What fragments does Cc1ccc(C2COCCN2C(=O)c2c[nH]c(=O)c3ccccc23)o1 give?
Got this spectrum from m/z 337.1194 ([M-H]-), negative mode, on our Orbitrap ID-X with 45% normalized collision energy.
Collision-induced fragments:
(81.0346,9%) (143.0377,11%) (144.0455,70%) (166.0873,8%) (169.0408,17%) (183.0563,100%) (213.0668,60%) (337.1188,8%)
